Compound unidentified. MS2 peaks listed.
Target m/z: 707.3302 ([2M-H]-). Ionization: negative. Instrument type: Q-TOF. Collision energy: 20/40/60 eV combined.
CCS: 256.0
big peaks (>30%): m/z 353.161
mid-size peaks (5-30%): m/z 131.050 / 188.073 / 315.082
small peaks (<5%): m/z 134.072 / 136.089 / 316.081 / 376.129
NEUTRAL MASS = 354.1692
PRECURSOR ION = C38H43N8O6-
FRAGMENTS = 353.161 C19H21N4O3-, 188.073 C11H10NO2-, 134.072 C7H8N3-, 131.050 C9H7O-
FORMULA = C19H22N4O3
RDBE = 11
GROUPS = amide; benzene ring; furan
SMILES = Cc1c(C(=O)N(C)CC2OCCC2c2nc(C)n[nH]2)oc2ccccc12
